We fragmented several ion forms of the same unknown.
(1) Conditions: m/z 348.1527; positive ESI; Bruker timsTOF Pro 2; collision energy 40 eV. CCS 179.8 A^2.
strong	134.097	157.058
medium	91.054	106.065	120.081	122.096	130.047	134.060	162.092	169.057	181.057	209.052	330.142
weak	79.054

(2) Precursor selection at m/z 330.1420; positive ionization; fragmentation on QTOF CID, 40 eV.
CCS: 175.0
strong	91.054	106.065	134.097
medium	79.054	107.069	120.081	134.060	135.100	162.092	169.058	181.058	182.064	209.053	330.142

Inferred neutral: 347.1454 from 348.1527 as [M+H]+, 347.1453 from 330.1420 as [M+H-H2O]+
Deduce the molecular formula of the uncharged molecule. C18H19F2N3O2. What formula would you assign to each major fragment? from the [M+H]+ precursor, 330.142 C18H18F2N3O+; 181.057 C9H7F2N2+; 157.058 C7H7F2N2+; 106.065 C7H8N+; 91.054 C7H7+. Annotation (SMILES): CCN(C(=O)CNc1cc(F)c(F)cc1NC(C)=O)c1ccccc1.
